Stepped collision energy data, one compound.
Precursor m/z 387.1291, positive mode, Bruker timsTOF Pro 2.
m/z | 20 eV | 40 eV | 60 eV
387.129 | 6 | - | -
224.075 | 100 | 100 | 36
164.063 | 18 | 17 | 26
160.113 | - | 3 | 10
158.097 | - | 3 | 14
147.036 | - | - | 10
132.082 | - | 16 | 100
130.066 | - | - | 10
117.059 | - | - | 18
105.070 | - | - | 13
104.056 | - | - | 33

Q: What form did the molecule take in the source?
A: [M+H]+
Q: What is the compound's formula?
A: C19H19FN4O2S
Q: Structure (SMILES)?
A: CC(Nc1ncnc2c(F)cccc12)c1ccc(N2CCCS2(=O)=O)cc1
